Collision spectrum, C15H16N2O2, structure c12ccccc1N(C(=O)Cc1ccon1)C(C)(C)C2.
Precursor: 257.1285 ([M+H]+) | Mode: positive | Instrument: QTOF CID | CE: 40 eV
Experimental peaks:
**Large (>30%)** 82.029 106.066 148.113 174.092
**Medium (5-30%)** 130.066 131.074 132.081 195.093
